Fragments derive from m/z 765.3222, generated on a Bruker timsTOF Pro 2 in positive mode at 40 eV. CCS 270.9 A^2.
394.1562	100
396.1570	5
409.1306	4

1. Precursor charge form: [2M+Na]+
2. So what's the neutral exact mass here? 371.1667
3. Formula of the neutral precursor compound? C20H25N3O2S
